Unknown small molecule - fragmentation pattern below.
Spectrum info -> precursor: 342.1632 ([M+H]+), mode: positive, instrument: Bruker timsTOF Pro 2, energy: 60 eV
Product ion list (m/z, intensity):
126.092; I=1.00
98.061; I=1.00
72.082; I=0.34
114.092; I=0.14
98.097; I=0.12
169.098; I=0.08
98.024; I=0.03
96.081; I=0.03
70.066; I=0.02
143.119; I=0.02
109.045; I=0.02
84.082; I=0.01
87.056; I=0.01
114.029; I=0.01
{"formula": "C16H21F2N3O3", "groups": "amide, urea, benzene ring, pyrrolidine, aryl fluoride", "smiles": "O=C(NCCOc1ccc(F)cc1F)NCCC(=O)N1CCCC1"}
